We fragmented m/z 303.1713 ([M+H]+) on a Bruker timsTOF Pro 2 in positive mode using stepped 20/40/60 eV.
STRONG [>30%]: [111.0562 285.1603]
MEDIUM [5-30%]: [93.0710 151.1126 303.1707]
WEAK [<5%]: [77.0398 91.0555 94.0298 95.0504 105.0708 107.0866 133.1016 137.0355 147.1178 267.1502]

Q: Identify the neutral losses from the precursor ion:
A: H2O (water) to 285.1603
Q: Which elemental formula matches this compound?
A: C17H22N2O3
Q: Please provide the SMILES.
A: c1nccc(O)c1NC(=O)CC12CC3CC(CC(O)(C3)C1)C2
Q: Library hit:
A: 2-(3-hydroxyadamantan-1-yl)-N-(4-hydroxypyridin-3-yl)acetamide
